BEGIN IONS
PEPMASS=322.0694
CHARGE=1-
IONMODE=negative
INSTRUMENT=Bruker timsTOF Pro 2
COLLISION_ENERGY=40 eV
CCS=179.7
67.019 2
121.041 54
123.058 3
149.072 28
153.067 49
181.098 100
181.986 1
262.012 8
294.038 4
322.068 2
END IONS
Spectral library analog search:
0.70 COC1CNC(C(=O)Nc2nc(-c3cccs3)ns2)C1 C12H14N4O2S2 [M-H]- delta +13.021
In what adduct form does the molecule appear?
[M-H]-
Formula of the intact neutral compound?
C14H17N3O2S2
What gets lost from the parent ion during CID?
C2H4 (ethylene) to 294.038
Compound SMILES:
COCCC1(C(=O)Nc2nc(-c3ccsc3)ns2)CCC1
Name:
1-(2-methoxyethyl)-N-[3-(thiophen-3-yl)-1,2,4-thiadiazol-5-yl]cyclobutane-1-carboxamide
